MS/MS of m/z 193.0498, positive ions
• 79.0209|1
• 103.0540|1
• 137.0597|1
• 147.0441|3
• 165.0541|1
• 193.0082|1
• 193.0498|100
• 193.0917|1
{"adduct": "[M+H]+", "neutral_mass": "192.0423", "candidate_formulas": "C10H8O4 (+1.4 ppm), C8H10F2OS (+2.5 ppm), C7H9FO5 (-4.6 ppm)", "formula": "C10H8O4", "fragments": "147.0441 C9H7O2+", "rdbe": "7", "groups": "phenol, benzene ring", "smiles": "Cc1cc(=O)oc2cc(O)c(O)cc12", "name": "4-Methylesculetin", "instrument": "Orbitrap ID-X", "collision_energy": "NCE 20%"}
